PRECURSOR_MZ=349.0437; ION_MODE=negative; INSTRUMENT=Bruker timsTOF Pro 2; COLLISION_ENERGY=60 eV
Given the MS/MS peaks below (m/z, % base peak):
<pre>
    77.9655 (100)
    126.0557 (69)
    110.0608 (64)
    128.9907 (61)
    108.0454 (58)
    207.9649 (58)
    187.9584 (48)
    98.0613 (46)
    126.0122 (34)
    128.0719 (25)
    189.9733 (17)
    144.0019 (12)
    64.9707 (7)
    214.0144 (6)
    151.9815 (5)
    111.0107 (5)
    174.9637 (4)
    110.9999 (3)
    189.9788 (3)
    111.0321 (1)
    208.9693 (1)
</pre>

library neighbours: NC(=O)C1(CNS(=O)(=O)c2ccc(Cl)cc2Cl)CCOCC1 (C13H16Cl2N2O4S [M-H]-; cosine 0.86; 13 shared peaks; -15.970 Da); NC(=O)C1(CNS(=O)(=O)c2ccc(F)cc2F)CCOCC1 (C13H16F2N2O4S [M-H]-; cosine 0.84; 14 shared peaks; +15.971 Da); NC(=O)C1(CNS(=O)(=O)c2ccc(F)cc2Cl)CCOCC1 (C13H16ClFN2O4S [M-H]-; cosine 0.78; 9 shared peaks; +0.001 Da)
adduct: [M-H]-
candidate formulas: C13H16ClFN2O4S (+1.8 ppm), C9H6F4N8O3 (+3.1 ppm), C11H18ClF2O6P (+3.5 ppm); 137 CHNOPSFCl formulas within 10 ppm
formula: C13H16ClFN2O4S
smiles: NC(=O)C1(CNS(=O)(=O)c2cc(Cl)ccc2F)CCOCC1
